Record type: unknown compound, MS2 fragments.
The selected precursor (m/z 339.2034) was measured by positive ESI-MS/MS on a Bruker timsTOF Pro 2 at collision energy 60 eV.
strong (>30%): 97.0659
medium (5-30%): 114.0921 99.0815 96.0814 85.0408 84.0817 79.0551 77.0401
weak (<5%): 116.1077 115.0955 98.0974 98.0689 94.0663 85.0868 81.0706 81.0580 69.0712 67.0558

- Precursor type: [M+H]+
- Looking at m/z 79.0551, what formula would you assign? C6H7+
- Assigned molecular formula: C16H26N4O4
- RDB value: 6
- List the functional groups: urea
- Top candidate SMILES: Cc1noc(C(NC(=O)NC(C)C2CCCO2)C2CCOCC2)n1
- Molecule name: 1-[(3-methyl-1,2,4-oxadiazol-5-yl)(oxan-4-yl)methyl]-3-[1-(oxolan-2-yl)ethyl]urea
